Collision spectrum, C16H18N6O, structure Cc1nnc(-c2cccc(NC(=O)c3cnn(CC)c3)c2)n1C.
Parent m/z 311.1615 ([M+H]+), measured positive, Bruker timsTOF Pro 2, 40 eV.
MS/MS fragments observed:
311.162, int 687
283.131, int 516
215.094, int 905
189.114, int 630
172.088, int 176
123.056, int 999
95.024, int 489
